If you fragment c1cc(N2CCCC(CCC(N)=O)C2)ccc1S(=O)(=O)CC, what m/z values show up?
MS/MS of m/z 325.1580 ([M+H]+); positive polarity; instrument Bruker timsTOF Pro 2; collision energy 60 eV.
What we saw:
Intense, > 30 %: [105.058,171.105]
Moderate, 5–30 %: [104.050,120.081,130.066,170.028,170.097,236.075,264.106]
Faint, ≤ 5 %: [77.039,79.054,132.080]
